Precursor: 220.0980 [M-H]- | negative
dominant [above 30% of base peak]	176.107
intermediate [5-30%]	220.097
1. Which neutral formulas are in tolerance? C12H15NO3 (+0.4 ppm), C10H17F2NS (+1.4 ppm), C7H16ClN5O (+4.2 ppm), C9H16FNO4 (-4.8 ppm)
2. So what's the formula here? C12H15NO3
3. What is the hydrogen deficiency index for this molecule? 6
4. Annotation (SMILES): c1ccc(C(=O)NC(C)(C)C)c(C(=O)O)c1
5. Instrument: Orbitrap ID-X
6. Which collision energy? 20% (normalized)
